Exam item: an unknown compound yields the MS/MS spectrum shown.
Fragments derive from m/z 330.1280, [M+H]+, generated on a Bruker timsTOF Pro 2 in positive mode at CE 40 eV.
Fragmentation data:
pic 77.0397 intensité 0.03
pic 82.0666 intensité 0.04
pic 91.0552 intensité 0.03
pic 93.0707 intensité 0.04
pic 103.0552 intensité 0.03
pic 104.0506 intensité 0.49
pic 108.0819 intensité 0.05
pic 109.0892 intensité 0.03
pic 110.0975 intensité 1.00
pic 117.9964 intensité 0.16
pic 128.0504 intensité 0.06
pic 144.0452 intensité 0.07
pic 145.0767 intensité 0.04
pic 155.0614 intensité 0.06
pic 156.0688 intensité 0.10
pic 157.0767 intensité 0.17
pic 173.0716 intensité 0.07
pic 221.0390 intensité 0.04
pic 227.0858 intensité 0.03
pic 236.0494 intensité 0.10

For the [M+H]+ case the neutral comes to 330.1280 - 1.0073 = 329.1207 Da.
There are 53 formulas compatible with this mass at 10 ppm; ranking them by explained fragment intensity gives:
C15H24NO3PS -2.2 ppm, 100%
C17H19N3O2S +2.8 ppm, 100%
C15H21FNO4P +4.6 ppm, 100%
C10H16FN9OS +7.5 ppm, 100%
In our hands C17H19N3O2S and C15H24NO3PS covered the product ions equally; we went with C17H19N3O2S (+2.8 ppm, RDBE 10).
So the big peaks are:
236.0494 C10H10N3O2S+, loss of C7H10
157.0767 C10H9N2+, loss of C7H11NO2S
156.0688 C10H8N2+, loss of C7H12NO2S
117.9964 C3H4NO2S+, loss of C14H16N2
110.0975 C7H12N+, loss of C10H8N2O2S
Candidate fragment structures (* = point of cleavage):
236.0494 *N(*)S(=O)(=O)c1cnc(-c2ccccc2)nc1
157.0767 *c1cnc(-c2ccccc2)nc1
156.0688 *c1cnc(-c2ccccc2)nc1
110.0975 *N1CCCC2(CC2)C1
Formula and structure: C17H19N3O2S; O=S(=O)(c1cnc(-c2ccccc2)nc1)N1CCCC2(CC2)C1
